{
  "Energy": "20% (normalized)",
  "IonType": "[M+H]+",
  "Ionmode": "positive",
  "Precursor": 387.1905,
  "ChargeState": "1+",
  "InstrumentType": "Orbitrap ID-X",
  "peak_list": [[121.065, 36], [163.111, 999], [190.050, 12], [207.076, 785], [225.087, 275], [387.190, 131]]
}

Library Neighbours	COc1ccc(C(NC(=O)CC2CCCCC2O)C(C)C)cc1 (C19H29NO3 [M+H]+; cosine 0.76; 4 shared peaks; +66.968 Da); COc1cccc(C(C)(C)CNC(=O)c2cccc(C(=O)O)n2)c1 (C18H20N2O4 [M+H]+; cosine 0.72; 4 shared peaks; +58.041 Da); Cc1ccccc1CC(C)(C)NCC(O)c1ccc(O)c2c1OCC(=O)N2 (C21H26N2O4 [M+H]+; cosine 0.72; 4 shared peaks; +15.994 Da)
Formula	C21H26N2O5
Fragments	225.087 C10H13N2O4+, 207.076 C10H11N2O3+, 163.111 C11H15O+, 121.065 C8H9O+
Class	Benzoxazinones
Smiles	COc1ccc(CC(C)(C)NCC(O)c2cc(O)cc3c2OCC(=O)N3)cc1
Name	Olodaterol
